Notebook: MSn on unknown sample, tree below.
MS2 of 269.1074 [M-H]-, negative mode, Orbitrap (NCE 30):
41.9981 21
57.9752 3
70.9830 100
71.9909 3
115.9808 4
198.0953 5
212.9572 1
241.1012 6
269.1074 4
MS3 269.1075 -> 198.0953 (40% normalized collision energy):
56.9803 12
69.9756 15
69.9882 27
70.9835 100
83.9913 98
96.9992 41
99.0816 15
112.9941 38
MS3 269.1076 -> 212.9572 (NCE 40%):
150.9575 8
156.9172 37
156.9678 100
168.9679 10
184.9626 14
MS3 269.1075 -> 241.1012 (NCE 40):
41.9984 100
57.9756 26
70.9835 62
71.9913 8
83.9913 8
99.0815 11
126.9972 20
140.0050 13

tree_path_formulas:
C11H17N4O2S- -(N2)-> C11H17N2O2S-
Formula	C11H18N4O2S
Smiles	CC(C)CC1COCCN1C(=O)Nc1cnns1
